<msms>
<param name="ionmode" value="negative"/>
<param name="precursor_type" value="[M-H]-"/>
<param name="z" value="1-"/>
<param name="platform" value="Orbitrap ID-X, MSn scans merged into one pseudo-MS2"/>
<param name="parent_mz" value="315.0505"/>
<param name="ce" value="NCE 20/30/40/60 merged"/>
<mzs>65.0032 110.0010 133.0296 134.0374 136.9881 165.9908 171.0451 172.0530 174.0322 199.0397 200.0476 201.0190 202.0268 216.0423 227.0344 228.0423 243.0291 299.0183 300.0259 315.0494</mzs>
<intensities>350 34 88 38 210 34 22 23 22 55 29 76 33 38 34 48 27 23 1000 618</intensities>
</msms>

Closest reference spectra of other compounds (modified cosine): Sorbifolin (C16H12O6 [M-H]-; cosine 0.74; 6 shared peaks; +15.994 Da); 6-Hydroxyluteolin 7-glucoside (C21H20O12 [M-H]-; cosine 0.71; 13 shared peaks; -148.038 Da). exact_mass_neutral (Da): 316.0583. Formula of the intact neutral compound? C16H12O7. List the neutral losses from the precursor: CH3 (a methyl radical) to 300.0259. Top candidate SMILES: COc1c(O)cc2oc(-c3ccc(O)c(O)c3)cc(=O)c2c1O. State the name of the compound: 6-Methoxyluteolin. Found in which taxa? Salvia rosmarinus, Aloysia citrodora and 90 more.
